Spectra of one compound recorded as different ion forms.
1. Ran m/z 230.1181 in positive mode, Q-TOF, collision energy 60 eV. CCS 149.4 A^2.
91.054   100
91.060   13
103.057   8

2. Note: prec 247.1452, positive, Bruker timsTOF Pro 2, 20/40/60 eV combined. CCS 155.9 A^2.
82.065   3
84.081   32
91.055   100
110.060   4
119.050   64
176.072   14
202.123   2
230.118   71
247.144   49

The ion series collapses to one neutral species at 246.1374 from 230.1181 as [M+H-NH3]+, 246.1379 from 247.1452 as [M+H]+.
formula	C14H18N2O2
fragments	from the [M+H-NH3]+ precursor, 91.054 C7H7+
smiles	NC1CCN(C(=O)C2Cc3ccccc3O2)CC1
